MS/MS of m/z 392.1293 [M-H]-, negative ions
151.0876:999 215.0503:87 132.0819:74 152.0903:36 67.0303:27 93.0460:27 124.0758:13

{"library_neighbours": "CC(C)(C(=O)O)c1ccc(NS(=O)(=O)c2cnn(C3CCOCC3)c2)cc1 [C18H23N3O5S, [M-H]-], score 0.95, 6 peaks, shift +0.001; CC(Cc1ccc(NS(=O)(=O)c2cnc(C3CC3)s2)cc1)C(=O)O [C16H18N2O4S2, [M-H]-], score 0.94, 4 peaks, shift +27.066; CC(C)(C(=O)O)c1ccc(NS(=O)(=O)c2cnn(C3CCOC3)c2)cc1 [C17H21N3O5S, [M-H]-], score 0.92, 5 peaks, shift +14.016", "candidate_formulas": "C18H23N3O5S (+1.9 ppm), C21H28ClNS2 (+3.6 ppm), C12H28ClN3O7S (+7.4 ppm), C15H24F5NO3S (-8.0 ppm); 128 CHNOPSFCl formulas within 10 ppm", "formula": "C18H23N3O5S", "rdbe": "9", "smiles": "CC(Cc1ccc(NS(=O)(=O)c2cnn(C3CCOCC3)c2)cc1)C(=O)O", "instrument": "Bruker timsTOF Pro 2", "collision_energy": "60 eV", "ccs": "183.3"}
